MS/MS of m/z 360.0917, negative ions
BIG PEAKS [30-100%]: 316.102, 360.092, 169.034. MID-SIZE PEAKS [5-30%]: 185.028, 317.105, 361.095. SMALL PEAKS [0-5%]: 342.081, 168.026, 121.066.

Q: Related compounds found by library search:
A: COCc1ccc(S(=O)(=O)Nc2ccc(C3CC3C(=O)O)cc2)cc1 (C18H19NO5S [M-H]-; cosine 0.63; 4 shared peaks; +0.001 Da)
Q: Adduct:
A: [M-H]-
Q: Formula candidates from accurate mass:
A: C8H15ClF3N9O2 (+0.1 ppm), C18H19NO5S (+1.6 ppm), C16H22ClFNO3P (-5.6 ppm); 97 CHNOPSFCl formulas within 10 ppm
Q: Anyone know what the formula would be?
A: C18H19NO5S
Q: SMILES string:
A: Cc1cc(S(=O)(=O)N2CC(O)Cc3ccccc32)cc(C(=O)O)c1C
Q: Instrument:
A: Bruker timsTOF Pro 2
Q: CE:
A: 20 eV
Q: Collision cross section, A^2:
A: 176.8
